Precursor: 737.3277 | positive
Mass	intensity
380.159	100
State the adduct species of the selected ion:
[2M+Na]+
Identify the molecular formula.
C19H23N3O4
What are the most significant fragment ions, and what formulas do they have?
380.159 C19H23N3NaO4+
Instrument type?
Bruker timsTOF Pro 2
CE:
60 eV
Collision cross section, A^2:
263.0
